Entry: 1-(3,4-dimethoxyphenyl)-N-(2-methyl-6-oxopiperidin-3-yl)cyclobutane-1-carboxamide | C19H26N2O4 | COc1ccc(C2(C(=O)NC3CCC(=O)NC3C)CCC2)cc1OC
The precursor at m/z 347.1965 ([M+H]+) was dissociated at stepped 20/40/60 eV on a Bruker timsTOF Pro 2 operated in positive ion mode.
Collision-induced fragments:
LARGE, >30%: 191.1076 [C12H15O2+]; 163.0762 [C10H11O2+]. MEDIUM, 5-30%: 347.1977 [C19H27N2O4+]; 160.0897 [C11H12O+]; 148.0525 [C9H8O2+]; 151.0763 [C9H11O2+]. SMALL, <5%: 145.0656 [C10H9O+]; 132.0577 [C9H8O+]; 177.0913 [C11H13O2+].
Collision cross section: 178.1
